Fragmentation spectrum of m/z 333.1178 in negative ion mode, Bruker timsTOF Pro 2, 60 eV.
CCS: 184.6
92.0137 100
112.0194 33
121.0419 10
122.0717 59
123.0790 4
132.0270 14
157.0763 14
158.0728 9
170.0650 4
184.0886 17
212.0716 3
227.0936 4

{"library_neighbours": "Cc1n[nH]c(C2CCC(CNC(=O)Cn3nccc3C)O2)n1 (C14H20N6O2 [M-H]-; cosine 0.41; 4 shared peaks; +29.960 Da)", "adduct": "[M+HCOO]-", "formula": "C12H15F3N4O", "rdbe": "6", "smiles": "Cc1cc(N2CC(C(N)=O)C(C(F)(F)F)C2)nc(C)n1"}
